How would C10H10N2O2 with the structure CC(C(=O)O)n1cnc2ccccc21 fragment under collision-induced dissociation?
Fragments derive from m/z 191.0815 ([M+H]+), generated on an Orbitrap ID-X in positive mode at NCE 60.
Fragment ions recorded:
45.0333 (2) "C2H5O+"; 65.0383 (12); 92.0491 (36); 118.0522 (9) "C7H6N2+"; 119.0600 (100) "C7H7N2+";
131.0599 (3) "C8H7N2+"; 145.0757 (15) "C9H9N2+"
